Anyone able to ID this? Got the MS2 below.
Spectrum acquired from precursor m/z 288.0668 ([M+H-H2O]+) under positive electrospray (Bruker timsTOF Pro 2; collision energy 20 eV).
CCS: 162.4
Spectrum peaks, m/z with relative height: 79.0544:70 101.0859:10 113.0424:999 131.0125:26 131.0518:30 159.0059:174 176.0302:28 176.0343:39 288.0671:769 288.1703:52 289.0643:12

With [M+H-H2O]+ as the ion type, we get M = 288.0668 + 17.0033 = 305.0701.
59 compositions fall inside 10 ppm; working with C13H14F3NO2S (+1.2 ppm; RDBE 6).
Assigned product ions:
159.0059 C7H2F3O+, loss of C6H11NS
113.0424 C6H9S+, loss of C7H4F3NO
79.0544 C6H7+, loss of C7H6F3NOS
Structural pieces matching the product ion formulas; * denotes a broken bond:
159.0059 *C(=O)c1c(F)ccc(F)c1F
113.0424 *CC1(*)CCSCC1
We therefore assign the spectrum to O=C(NCC1(O)CCSCC1)c1c(F)ccc(F)c1F, a compound of formula C13H14F3NO2S.
